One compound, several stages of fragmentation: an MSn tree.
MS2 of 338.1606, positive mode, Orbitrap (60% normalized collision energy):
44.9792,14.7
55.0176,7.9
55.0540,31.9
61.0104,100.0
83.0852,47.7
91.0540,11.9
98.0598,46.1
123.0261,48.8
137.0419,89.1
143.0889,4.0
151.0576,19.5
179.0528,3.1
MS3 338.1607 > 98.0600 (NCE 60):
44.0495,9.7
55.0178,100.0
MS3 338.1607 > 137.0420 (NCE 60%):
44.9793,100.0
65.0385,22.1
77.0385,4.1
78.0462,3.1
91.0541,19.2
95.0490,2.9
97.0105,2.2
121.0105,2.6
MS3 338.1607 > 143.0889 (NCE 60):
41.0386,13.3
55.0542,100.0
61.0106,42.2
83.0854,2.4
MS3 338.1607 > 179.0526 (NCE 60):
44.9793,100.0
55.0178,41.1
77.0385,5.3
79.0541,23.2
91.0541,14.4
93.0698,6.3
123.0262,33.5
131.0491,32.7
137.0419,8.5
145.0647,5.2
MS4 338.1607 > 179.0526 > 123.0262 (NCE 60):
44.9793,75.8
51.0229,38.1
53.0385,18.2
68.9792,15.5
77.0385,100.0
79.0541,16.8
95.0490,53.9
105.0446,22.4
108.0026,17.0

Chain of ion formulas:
C18H28NOS2+ -(C13H20S2)-> C5H8NO+
C18H28NOS2+ -(C10H19NOS)-> C8H9S+
C18H28NOS2+ -(C10H13NOS)-> C8H15S+
C18H28NOS2+ -(C8H17NS)-> C10H11OS+ -(C3H4O)-> C7H7S+
- Which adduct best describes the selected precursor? [M+H]+
- Suggest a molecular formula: C18H27NOS2
- Record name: N-[2-(cyclohexylsulfanyl)ethyl]-3-[(4-methylphenyl)sulfanyl]propanamide
- What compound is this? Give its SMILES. Cc1ccc(SCCC(=O)NCCSC2CCCCC2)cc1
